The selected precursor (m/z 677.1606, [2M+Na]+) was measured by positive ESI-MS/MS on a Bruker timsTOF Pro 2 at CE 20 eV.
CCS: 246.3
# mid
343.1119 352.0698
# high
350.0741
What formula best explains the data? C14H15F2N3O2S
Can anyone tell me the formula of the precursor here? C28H30F4N6NaO4S2+
